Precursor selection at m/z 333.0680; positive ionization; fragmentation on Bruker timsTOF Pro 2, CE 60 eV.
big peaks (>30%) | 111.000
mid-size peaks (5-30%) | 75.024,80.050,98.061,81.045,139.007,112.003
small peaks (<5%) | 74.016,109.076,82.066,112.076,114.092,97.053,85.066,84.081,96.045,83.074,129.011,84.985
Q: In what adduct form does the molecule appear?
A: [M+H]+
Q: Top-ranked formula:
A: C13H17ClN2O4S
Q: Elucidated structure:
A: COCC1(C(N)=O)CCCN1S(=O)(=O)c1ccc(Cl)cc1
